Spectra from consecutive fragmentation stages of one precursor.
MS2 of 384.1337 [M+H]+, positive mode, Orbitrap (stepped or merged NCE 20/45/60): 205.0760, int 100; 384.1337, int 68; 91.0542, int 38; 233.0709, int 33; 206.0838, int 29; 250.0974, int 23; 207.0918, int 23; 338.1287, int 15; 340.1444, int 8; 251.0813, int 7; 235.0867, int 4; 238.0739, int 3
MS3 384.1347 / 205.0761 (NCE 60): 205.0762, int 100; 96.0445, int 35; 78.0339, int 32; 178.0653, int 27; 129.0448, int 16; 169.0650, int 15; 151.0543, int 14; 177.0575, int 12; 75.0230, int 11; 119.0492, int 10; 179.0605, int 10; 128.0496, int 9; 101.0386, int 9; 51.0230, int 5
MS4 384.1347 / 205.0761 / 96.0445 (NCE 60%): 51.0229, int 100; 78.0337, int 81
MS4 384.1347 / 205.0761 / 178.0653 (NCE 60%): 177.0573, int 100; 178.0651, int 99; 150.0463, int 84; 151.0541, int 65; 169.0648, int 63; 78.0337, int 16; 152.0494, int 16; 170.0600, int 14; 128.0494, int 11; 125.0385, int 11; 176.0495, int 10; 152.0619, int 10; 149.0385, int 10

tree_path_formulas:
C23H18N3O3+, minus C9H9NO3 gives C14H9N2+, minus CHN gives C13H8N+
Give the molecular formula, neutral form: C23H17N3O3
In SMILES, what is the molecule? O=C(NC(C(=O)O)c1ccccc1)c1cc(-c2ccccn2)nc2ccccc12
